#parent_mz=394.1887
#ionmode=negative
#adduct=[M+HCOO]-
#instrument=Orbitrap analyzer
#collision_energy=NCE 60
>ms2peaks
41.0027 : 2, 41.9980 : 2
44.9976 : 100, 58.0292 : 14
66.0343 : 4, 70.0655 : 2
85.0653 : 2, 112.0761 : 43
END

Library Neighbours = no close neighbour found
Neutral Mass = 349.1903
Formula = C20H23N5O
Name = N-(CYCLOPROPYLMETHYL)-3-{[2-(4-METHYLPHENYL)IMIDAZO[1,2-A]PYRAZIN-3-YL]AMINO}PROPANAMIDE
Smiles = C(NC(=O)CCNc1c(-c2ccc(C)cc2)nc2cnccn12)C1CC1
